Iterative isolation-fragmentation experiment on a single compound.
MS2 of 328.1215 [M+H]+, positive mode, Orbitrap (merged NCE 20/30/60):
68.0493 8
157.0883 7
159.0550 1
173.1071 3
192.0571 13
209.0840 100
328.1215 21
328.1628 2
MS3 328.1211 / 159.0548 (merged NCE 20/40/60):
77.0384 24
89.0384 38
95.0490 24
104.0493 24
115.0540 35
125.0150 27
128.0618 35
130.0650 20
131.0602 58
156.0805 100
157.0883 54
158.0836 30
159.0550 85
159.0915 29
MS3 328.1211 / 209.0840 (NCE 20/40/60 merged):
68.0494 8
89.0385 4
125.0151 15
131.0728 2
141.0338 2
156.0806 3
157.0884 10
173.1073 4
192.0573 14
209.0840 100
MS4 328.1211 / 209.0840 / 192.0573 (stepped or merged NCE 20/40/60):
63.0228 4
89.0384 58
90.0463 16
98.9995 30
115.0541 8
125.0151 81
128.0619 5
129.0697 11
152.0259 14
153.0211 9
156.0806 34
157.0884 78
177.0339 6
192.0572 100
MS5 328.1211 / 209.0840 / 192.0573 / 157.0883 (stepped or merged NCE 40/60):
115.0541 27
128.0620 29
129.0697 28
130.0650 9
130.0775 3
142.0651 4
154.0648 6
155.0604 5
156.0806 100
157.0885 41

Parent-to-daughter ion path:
C18H19ClN3O+, minus C9H12ClN gives C9H7N2O+
C18H19ClN3O+, minus C7H5NO gives C11H14ClN2+, minus H3N gives C11H11ClN+, minus Cl gives C11H11N+
- Which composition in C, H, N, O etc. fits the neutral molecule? C18H18ClN3O
- Structural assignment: Cc1ccc(N(C(=O)Nc2ccccc2)C2=NCCC2)cc1Cl
